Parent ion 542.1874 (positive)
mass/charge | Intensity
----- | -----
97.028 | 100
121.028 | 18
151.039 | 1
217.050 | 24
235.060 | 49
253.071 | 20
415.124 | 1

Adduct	[M+NH4]+
Candidate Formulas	C24H28O13 (+1.1 ppm), C27H18F2N8O2 (+2.9 ppm), C32H26FO4P (-3.2 ppm), C19H28ClF2N6O5P (+3.9 ppm); 270 CHNOPSFCl formulas within 5 ppm
Formula	C24H28O13
Precursor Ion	C24H32NO13+
Class	Organooxygen compounds / Carbohydrates and carbohydrate conjugates
Np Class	Terpenoids > Meroterpenoids > Meromonoterpenoids
Groups	ester, phenol, alcohol, glycoside, benzene ring
Smiles	C1(O)C(OC2C(Oc3ccc(O)cc3)OC(CO)C(O)C2O)OCC1(O)COC(=O)c1ccc(O)cc1
Instrument	Orbitrap ID-X
Collision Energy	NCE 15/20/60 merged
